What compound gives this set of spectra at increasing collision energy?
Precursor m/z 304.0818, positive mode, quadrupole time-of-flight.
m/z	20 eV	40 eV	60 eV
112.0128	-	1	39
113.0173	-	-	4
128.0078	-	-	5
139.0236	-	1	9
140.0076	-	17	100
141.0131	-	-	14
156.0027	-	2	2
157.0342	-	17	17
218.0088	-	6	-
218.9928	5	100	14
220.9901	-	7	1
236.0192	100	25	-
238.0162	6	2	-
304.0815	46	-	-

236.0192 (C8H8F2NO3S+) rules the low-energy spectrum, and 140.0076 (C7H2F2O+) rules the high-energy one.
Adduct	[M+H]+
Fragments	236.0192 C8H8F2NO3S+; 218.9928 C8H5F2O3S+; 140.0076 C7H2F2O+; 112.0128 C6H2F2+
Formula	C13H15F2NO3S
Smiles	CS(=O)(=O)c1ccc(F)c(C(=O)NC2CCCC2)c1F
